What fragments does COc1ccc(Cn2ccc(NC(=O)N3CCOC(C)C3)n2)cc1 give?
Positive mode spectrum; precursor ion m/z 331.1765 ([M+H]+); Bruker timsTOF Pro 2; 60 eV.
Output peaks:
strong (>30%): 121.0650 [C8H9O+]
medium (5-30%): 77.0391 [C6H5+] 78.0467 [C6H6+] 91.0545 [C7H7+]
weak (<5%): 106.0418 [C5H4N3+]
